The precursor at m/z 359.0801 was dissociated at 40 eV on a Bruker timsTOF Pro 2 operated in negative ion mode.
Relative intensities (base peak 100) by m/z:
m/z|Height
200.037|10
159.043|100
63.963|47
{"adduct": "[M-H]-", "neutral_mass": "360.0868", "formula": "C14H15F3N4O2S", "fragments": "159.043 C8H6F3-, 63.963 O2S-", "smiles": "O=S(=O)(Cc1ccccc1C(F)(F)F)NC1CCCn2ncnc21"}
